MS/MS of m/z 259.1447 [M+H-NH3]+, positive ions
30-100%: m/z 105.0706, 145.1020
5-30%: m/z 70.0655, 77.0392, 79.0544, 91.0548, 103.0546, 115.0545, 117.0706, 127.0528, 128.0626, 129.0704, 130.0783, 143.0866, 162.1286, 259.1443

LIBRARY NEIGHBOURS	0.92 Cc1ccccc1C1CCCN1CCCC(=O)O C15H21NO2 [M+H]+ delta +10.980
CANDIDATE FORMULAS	C12H22FN3O3 (-2.0 ppm), C15H21N3O2 (+2.2 ppm), C13H26NO3P (-3.8 ppm); 8 CHNOPSFCl formulas within 10 ppm
FORMULA	C15H21N3O2
DIAGNOSTIC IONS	91.0548 = benzyl/tropylium, 77.0392 = phenyl, 70.0655 = pyrrolinium (proline/pyrrolidine immonium)
RDBE	7
SMILES	Cc1cccc(C2CCCN2C(=O)CCNC(N)=O)c1
NAME	{3-[2-(3-methylphenyl)pyrrolidin-1-yl]-3-oxopropyl}urea
INSTRUMENT	Bruker timsTOF Pro 2
COLLISION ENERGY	stepped 20/40/60 eV
CCS	160.3
